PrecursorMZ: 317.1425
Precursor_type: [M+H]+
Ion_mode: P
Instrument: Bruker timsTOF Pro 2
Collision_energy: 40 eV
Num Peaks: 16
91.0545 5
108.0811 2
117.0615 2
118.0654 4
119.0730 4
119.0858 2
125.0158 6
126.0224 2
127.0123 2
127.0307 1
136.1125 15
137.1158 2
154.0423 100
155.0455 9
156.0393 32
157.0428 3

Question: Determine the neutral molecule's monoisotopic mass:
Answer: 316.1342
Question: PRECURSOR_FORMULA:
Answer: C18H22ClN2O+
Question: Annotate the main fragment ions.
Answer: 154.0423 C8H9ClN+; 136.1125 C9H14N+; 125.0158 C7H6Cl+
Question: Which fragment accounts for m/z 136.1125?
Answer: C9H14N+
Question: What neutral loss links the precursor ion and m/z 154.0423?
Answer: C10H13NO
Question: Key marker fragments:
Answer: 125.0158 = chlorobenzyl, 91.0545 = benzyl/tropylium
Question: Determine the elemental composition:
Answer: C18H21ClN2O
Question: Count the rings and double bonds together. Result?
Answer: 9
Question: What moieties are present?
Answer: amide, aniline nitrogen, benzene ring, aryl chloride
Question: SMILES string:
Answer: CCc1cccc(C)c1NC(=O)CNc1cccc(Cl)c1C
